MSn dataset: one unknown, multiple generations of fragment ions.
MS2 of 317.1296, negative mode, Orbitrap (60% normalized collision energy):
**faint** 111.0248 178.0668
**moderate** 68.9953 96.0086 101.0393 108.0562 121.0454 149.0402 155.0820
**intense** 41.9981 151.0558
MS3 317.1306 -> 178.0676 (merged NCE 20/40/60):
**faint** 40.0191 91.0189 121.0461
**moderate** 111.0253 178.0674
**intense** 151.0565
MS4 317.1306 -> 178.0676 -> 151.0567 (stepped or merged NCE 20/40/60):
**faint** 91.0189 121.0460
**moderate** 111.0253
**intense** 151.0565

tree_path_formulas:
C17H18FN2O3- -(C7H9NO2)-> C10H9FNO- -(CHN)-> C9H8FO-
Which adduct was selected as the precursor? [M-H]-
Based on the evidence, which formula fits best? C17H19FN2O3
What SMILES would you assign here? Cc1c(CNC(=O)C2CCN(C)C(=O)C2)oc2ccc(F)cc12
